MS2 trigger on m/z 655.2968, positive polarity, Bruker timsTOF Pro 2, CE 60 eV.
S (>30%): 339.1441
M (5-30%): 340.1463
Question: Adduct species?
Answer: [2M+Na]+
Question: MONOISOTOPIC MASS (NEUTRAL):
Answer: 316.1535
Question: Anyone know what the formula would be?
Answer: C16H20N4O3
